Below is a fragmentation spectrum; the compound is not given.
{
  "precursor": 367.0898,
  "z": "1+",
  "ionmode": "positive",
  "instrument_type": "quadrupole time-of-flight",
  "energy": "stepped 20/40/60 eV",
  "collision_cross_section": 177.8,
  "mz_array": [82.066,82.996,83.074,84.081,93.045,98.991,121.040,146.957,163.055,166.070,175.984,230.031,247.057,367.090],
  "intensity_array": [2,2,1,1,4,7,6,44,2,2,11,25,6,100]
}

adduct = [M+H]+
formula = C15H18N4O3S2
smiles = O=C(Cc1cncnc1)NC1CCCN(S(=O)(=O)c2cccs2)C1
